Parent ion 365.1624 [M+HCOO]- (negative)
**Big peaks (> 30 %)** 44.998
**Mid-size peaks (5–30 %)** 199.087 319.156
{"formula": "C19H20N4O", "precursor_ion": "C20H21N4O3-", "rdbe": "12", "groups": "urea, benzene ring, pyrazole", "smiles": "O=C(NCc1cccc2ccccc12)NC1CCn2nccc2C1", "instrument": "Orbitrap ID-X", "collision_energy": "NCE 20%"}
